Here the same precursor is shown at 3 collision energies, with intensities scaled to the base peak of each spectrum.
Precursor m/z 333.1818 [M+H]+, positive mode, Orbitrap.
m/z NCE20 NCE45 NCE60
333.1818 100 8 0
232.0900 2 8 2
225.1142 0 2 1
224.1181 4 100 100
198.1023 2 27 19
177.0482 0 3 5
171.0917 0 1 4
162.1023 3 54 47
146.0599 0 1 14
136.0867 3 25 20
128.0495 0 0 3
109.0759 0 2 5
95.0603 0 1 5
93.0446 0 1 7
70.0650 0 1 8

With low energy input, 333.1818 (C19H21N6+) is the prominent product ion; with high energy input, 224.1181 (C14H14N3+) is.
Assigned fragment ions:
224.1181 C14H14N3+; 198.1023 C12H12N3+; 162.1023 C9H12N3+; 136.0867 C7H10N3+
Formula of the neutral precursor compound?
C19H20N6
Identify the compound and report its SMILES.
Cc1nccc(N2CCN(c3cc(-c4ccccc4)ncn3)CC2)n1
